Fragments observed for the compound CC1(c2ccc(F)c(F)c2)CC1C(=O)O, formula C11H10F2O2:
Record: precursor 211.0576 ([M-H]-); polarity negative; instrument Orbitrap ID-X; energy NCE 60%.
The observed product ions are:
73.0083=7 = C6H-; 93.0147=30 = C6H2F-; 99.0241=84 = C8H3-; 113.0210=100 = C6H3F2-; 119.0305=42 = C8H4F-; 125.0398=7 = C10H5-; 137.0210=10 = C8H3F2-; 139.0367=16 = C8H5F2-; 143.0307=12; 145.0462=7 = C10H6F-; 157.0111=4; 163.0368=5 = C10H5F2-; 165.0525=43 = C10H7F2-; 181.0474=11 = C10H7F2O-
